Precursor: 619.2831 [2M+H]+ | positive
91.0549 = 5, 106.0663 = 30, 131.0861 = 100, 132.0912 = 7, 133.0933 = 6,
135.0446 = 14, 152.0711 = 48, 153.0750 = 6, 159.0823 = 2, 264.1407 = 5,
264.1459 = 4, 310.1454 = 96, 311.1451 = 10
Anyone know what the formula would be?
C19H19NO3
Identify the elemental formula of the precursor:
C38H39N2O6+
Peak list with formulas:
310.1454 C19H20NO3+; 152.0711 C8H10NO2+; 131.0861 C10H11+
Any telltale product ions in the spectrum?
91.0549 = benzyl/tropylium
Elucidated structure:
c1cccc(C(NC(=O)C2CCc3ccccc3C2)C(=O)O)c1
MS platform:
Bruker timsTOF Pro 2
Energy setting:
20/40/60 eV combined
CCS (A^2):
245.9
